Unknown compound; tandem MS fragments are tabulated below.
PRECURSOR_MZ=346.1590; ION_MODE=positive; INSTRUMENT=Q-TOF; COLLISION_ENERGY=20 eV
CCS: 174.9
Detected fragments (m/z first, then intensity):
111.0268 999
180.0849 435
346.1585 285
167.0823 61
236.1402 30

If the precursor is [M+H]+, then M = 346.1590 - 1.0073 = 345.1517 Da.
Elemental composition C18H23N3O2S (+1.8 ppm, RDBE 9), picked from 57 formulas within 10 ppm.
Taking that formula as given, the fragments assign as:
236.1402 C12H18N3O2+, loss of C6H6S
180.0849 C10H14NS+, loss of C8H10N2O2
167.0823 C8H11N2O2+, loss of C10H13NS
111.0268 C6H7S+, loss of C12H17N3O2
Assign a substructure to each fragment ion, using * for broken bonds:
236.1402 *N1CCC(Oc2ccnc(CNC(C)=O)c2)C1
180.0849 *C1CCN(Cc2sccc2C)C1
167.0823 *Oc1ccnc(CNC(C)=O)c1
111.0268 *Cc1sccc1C
These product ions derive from CC(=O)NCc1cc(OC2CCN(Cc3sccc3C)C2)ccn1, molecular formula C18H23N3O2S.
